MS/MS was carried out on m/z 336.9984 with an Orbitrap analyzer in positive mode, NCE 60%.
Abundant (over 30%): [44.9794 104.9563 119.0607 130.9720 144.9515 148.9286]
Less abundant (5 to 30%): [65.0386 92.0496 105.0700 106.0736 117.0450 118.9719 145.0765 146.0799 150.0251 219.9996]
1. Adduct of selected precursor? [M+H]+
2. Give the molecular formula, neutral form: C13H9ClN4OS2
3. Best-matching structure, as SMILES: O=C(CSc1nnnn1-c1ccccc1)c1ccc(Cl)s1
